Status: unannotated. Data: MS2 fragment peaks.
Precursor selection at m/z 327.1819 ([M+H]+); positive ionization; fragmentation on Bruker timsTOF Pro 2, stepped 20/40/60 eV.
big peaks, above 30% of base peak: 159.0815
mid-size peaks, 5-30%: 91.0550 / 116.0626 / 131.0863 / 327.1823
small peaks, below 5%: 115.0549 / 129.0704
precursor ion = C18H23N4O2+
fragments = 159.0815 C11H11O+; 131.0863 C10H11+; 116.0626 C9H8+; 115.0549 C9H7+; 91.0550 C7H7+
formula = C18H22N4O2
groups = amide; benzene ring; morpholine
smiles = Cc1ccc(C(=O)N2CCOCC2c2ncnn2C)c2c1CCC2
